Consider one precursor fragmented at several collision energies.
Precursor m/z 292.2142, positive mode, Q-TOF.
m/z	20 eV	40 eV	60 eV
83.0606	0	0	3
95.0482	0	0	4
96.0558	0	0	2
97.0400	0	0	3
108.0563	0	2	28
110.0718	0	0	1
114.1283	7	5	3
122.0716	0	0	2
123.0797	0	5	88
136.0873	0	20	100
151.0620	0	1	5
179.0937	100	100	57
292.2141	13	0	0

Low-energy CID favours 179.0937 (C8H11N4O+), whereas high-energy CID favours 136.0873 (C7H10N3+).
PRECURSOR_TYPE: [M+H]+
Identify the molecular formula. C15H25N5O
Which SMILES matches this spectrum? O=C(NCCc1nnc2n1CCC2)N1CCCCCCC1
Proposed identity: N-(2-{5H,6H,7H-pyrrolo[2,1-c][1,2,4]triazol-3-yl}ethyl)azocane-1-carboxamide
